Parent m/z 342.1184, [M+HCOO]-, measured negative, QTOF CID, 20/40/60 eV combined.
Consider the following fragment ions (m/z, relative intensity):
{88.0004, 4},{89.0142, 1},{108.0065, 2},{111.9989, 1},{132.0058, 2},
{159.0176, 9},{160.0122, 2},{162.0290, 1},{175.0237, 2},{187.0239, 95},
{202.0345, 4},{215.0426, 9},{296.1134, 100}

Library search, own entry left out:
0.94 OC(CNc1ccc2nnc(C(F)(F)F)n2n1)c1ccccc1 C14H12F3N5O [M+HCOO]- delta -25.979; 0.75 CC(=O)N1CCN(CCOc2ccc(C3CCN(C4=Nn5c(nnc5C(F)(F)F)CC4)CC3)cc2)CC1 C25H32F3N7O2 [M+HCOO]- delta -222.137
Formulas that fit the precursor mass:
C13H14F3N5 (+0.2 ppm), C12H22Cl2FN3 (+9.1 ppm), C13H19F4NS (+9.3 ppm); 24 CHNOPSFCl formulas within 10 ppm
So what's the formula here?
C13H14F3N5
Identify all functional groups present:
trifluoromethyl
Candidate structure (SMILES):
FC(F)(F)c1nnc2ccc(NCC3CC=CCC3)nn12
